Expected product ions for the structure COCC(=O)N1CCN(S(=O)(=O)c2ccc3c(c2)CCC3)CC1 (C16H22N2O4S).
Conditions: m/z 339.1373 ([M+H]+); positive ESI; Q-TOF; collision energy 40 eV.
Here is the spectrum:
{117.0702, 1.00} [C9H9+]  {97.0762, 0.72} [C5H9N2+]  {279.1166, 0.47} [C14H19N2O2S+]  {115.0544, 0.23} [C9H7+]  {83.0607, 0.11} [C4H7N2+]  {91.0544, 0.11} [C7H7+]  {68.0495, 0.09} [C4H6N+]  {145.0763, 0.08}  {181.0317, 0.07} [C9H9O2S+]  {84.0689, 0.05} [C4H8N2+]  {131.0850, 0.05}  {70.0656, 0.03} [C4H8N+]  {82.0526, 0.03} [C4H6N2+]  {281.1109, 0.03}  {165.0364, 0.03} [C9H9OS+]
Ion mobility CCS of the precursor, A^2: 179.1
